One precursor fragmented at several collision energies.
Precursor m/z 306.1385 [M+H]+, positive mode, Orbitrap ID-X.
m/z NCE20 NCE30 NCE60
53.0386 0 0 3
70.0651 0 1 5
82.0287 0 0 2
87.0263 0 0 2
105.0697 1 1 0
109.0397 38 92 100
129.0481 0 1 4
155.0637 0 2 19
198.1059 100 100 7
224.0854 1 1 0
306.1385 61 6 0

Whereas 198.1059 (C9H16N3S+) is the most intense fragment under gentle conditions, 109.0397 (C5H5N2O+) prevails under harsh ones.
FRAGMENTS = 198.1059 C9H16N3S+; 155.0637 C7H11N2S+; 109.0397 C5H5N2O+
FORMULA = C14H19N5OS
SMILES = Cc1nc(N2CCN(C(=O)c3cn[nH]c3C)CC2)sc1C
